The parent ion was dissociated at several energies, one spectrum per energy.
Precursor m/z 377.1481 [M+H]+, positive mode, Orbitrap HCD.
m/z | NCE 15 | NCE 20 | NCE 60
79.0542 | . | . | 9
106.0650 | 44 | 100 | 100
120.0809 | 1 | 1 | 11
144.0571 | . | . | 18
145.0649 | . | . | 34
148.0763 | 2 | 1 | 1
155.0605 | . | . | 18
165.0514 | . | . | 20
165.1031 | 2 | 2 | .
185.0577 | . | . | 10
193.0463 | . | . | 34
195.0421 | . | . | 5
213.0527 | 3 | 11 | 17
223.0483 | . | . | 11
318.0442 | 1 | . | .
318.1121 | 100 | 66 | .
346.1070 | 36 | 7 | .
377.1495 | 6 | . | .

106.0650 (C7H8N+) becomes the base peak at high energy, while 318.1121 (C18H15F3NO+) holds that role at low energy.
1. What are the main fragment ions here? 346.1070 C19H15F3NO2+; 318.1121 C18H15F3NO+; 213.0527 C11H8F3O+; 193.0463 C11H7F2O+; 185.0577 C10H8F3+; 165.0514 C10H7F2+; 155.0605 C10H7N2+; 145.0649 C10H9O+
2. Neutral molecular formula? C20H19F3N2O2
3. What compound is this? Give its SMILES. CNC(=O)C(NC(=O)C1CC1c1ccc(C(F)(F)F)cc1)c1ccccc1
